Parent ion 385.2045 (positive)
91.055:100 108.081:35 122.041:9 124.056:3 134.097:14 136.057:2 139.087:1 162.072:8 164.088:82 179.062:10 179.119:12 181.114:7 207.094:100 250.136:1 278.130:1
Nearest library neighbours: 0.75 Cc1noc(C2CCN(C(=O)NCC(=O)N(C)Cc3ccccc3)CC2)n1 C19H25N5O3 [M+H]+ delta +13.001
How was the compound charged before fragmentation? [M+H]+
Monoisotopic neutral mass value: 384.1962
Formula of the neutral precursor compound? C21H25FN4O2
What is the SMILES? CC(NC(=O)NC1CCN(c2ccccc2F)C1)C(=O)NCc1ccccc1
Instrument: Bruker timsTOF Pro 2
CE: 40 eV
